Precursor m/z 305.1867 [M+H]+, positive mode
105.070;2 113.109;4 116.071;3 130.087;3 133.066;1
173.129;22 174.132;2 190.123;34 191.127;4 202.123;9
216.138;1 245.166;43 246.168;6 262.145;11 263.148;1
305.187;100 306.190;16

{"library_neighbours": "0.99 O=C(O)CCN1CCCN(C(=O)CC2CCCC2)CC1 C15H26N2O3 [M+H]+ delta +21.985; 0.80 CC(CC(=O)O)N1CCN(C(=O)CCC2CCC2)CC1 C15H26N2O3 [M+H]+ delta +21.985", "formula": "C17H24N2O3", "fragments": "262.145 C15H20NO3+; 245.166 C15H21N2O+; 202.123 C13H16NO+; 190.123 C12H16NO+; 173.129 C8H17N2O2+", "groups": "carboxylic acid, amide, tertiary amine, benzene ring", "smiles": "O=C(O)CCN1CCCN(C(=O)CCc2ccccc2)CC1", "name": "3-[4-(3-phenylpropanoyl)-1,4-diazepan-1-yl]propanoic acid", "instrument": "Bruker timsTOF Pro 2", "collision_energy": "20 eV", "ccs": "168.1"}
